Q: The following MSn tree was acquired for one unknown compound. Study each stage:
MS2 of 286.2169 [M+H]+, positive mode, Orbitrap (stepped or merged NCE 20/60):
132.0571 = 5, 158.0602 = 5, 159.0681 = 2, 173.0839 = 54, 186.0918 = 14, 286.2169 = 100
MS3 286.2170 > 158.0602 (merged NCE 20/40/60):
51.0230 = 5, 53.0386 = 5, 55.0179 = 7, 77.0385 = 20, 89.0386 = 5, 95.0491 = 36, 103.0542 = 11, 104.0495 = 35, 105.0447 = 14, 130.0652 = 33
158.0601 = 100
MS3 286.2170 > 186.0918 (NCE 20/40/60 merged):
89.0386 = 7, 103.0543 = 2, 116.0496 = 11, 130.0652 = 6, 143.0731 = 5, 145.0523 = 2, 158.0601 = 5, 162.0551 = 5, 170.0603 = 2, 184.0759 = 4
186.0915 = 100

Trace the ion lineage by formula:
C19H28NO+ -(C9H20)-> C10H8NO+
C19H28NO+ -(C7H16)-> C12H12NO+
Molecular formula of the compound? C19H27NO. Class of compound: Quinolines and derivatives / Quinolones and derivatives. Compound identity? 1-Methyl-2-nonylquinolin-4(1H)-one. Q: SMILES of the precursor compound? CCCCCCCCCc1cc(=O)c2ccccc2n1C.
